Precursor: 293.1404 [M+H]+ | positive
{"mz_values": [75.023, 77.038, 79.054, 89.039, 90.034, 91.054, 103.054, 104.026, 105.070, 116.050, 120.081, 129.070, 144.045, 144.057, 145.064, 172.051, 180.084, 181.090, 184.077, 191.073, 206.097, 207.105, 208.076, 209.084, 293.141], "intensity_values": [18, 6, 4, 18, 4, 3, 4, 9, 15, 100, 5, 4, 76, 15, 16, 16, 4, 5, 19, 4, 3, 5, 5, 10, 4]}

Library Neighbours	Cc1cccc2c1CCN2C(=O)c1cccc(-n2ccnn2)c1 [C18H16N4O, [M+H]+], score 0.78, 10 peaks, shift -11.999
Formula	C17H16N4O
Fragments	116.050 C8H6N+; 89.039 C7H5+; 75.023 C6H3+
Smiles	Cc1ccc(C)c(NC(=O)c2cccc(-n3ccnn3)c2)c1
Instrument	Bruker timsTOF Pro 2
Collision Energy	40 eV
Ccs	182.5
